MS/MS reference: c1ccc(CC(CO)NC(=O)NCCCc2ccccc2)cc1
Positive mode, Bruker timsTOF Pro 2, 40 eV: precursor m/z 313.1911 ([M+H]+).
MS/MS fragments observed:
BIG PEAKS (> 30 %): 91.055 [C7H7+]; 117.070 [C9H9+]. MID-SIZE PEAKS (5–30 %): 105.071 [C8H9+]. SMALL PEAKS (≤ 5 %): 115.055 [C9H7+]; 134.097 [C9H12N+]; 152.107 [C9H14NO+].
